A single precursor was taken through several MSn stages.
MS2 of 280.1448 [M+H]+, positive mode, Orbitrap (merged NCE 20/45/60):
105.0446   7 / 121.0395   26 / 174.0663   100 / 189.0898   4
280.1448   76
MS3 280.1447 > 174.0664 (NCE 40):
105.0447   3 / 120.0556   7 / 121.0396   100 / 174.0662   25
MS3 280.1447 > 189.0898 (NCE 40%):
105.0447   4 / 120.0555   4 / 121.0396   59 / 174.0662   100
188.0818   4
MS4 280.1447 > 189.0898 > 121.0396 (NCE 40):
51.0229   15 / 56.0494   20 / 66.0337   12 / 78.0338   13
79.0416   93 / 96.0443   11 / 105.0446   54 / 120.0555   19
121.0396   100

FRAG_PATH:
C17H18N3O+ -(C8H10)-> C9H8N3O+
C17H18N3O+ -(C7H7)-> C10H11N3O+ -(C4H6N)-> C6H5N2O+
formula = C17H17N3O
smiles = CCC(Cc1ccccc1)c1nc(-c2cccnc2)no1
